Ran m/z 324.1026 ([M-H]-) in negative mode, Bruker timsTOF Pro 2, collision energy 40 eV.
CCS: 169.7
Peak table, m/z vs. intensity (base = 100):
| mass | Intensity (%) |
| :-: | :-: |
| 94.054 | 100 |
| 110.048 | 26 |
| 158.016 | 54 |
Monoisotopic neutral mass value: 325.1096. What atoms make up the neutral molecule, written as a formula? C14H19N3O4S. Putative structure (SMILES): COc1ccc(N(C)S(=O)(=O)c2c(C)n[nH]c2C)c(OC)c1. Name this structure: N-(2,4-dimethoxyphenyl)-N,3,5-trimethyl-1H-pyrazole-4-sulfonamide.
